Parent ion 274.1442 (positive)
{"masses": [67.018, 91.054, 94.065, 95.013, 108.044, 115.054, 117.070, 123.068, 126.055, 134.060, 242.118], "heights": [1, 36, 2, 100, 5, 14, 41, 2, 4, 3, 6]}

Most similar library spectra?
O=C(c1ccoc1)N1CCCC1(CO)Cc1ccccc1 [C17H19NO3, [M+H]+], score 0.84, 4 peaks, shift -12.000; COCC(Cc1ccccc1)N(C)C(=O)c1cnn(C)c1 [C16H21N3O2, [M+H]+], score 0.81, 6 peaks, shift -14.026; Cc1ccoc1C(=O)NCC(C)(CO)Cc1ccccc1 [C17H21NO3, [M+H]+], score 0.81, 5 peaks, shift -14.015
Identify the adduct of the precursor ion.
[M+H]+
MONOISOTOPIC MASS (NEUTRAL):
273.1365
Which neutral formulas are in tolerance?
C8H21ClFN5O2 (+0.5 ppm), C16H19NO3 (+1.6 ppm), C14H21F2NS (+2.4 ppm), C13H20FNO4 (-2.6 ppm), C14H16FN5 (-7.5 ppm); 13 CHNOPSFCl formulas within 10 ppm
Based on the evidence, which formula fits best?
C16H19NO3
Fragment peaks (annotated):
242.118 C15H16NO2+; 134.060 C8H8NO+; 126.055 C6H8NO2+; 117.070 C9H9+; 115.054 C9H7+; 108.044 C6H6NO+; 95.013 C5H3O2+; 91.054 C7H7+
Notable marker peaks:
91.054 = benzyl/tropylium
What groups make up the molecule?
amide, methoxy, benzene ring, furan
Structure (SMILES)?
C(=O)(c1ccoc1)N(C)C(COC)Cc1ccccc1
Name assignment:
N-(1-methoxy-3-phenylpropan-2-yl)-N-methylfuran-3-carboxamide
MS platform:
Bruker timsTOF Pro 2
Collision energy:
40 eV
Collision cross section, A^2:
158.1
